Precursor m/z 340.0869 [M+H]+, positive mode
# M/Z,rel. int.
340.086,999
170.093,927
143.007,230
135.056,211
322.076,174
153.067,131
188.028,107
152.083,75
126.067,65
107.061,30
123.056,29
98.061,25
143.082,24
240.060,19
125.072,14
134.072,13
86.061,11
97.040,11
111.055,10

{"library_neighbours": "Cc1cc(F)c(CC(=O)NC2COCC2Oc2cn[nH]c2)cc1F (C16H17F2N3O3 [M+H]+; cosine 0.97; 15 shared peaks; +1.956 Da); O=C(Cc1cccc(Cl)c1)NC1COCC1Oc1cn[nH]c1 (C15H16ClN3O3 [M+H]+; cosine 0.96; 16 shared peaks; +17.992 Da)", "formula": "C15H15ClFN3O3", "precursor_ion": "C15H16ClFN3O3+", "fragments": "322.076 C15H14ClFN3O2+, 188.028 C8H8ClFNO+, 143.007 C7H5ClF+", "rdbe": "9", "groups": "amide, benzene ring, pyrazole, aryl fluoride, aryl chloride", "smiles": "O=C(Cc1ccc(F)cc1Cl)NC1COCC1Oc1cn[nH]c1", "instrument": "Bruker timsTOF Pro 2", "collision_energy": "20 eV", "ccs": "169.8"}
